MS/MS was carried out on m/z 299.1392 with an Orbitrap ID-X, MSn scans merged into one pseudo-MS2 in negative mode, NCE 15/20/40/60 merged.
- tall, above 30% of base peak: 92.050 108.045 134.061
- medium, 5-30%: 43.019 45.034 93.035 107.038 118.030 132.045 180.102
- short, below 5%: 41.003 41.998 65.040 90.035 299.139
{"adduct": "[M-H]-", "neutral_mass": "300.1474", "formula": "C17H20N2O3", "fragments": "180.102 C10H14NO2-, 134.061 C8H8NO-, 118.030 C7H4NO-, 108.045 C6H6NO-, 107.038 C6H5NO-, 93.035 C6H5O-, 92.050 C6H6N-, 43.019 C2H3O-", "smiles": "c1(OCCOCC)ccccc1NC(=O)Nc1ccccc1"}
